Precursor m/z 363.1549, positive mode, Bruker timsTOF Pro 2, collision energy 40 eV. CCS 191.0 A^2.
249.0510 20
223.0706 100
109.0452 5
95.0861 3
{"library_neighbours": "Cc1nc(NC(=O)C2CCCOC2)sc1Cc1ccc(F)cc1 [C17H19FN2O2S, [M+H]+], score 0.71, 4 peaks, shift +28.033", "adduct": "[M+H]+", "formula": "C19H23FN2O2S", "fragments": "249.0510 C12H10FN2OS+; 223.0706 C11H12FN2S+; 109.0452 C7H6F+; 95.0861 C7H11+", "smiles": "Cc1nc(NC(=O)C2CC(C)OC(C)C2)sc1Cc1ccc(F)cc1"}
